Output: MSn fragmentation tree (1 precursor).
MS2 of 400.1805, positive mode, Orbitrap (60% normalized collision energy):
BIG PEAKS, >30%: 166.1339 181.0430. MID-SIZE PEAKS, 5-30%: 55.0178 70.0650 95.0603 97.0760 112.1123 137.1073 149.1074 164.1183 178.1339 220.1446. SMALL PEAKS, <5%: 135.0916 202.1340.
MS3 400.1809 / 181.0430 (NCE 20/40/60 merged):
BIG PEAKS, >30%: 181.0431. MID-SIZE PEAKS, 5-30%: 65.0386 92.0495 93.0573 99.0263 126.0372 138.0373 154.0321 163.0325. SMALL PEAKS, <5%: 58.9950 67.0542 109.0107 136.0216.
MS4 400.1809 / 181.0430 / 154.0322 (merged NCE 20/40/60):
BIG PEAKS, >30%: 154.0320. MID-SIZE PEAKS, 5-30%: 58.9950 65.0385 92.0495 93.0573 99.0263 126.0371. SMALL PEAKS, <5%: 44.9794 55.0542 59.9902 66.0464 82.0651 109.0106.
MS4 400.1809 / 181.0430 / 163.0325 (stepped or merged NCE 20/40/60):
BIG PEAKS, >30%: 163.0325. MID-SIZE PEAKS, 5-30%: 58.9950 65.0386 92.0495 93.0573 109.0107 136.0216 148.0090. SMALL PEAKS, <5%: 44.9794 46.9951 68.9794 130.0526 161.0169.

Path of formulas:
C20H26N5O2S+, minus C12H17N3O gives C8H9N2OS+, minus CHN gives C7H8NOS+
C20H26N5O2S+, minus C12H17N3O gives C8H9N2OS+, minus H2O gives C8H7N2S+
1. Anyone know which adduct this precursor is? [M+H]+
2. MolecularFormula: C20H25N5O2S
3. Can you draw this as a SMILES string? s1c(C)c(C)c2c(=O)n(CCC(=O)N3CCCC(c4cc(C)[nH]n4)C3)cnc12
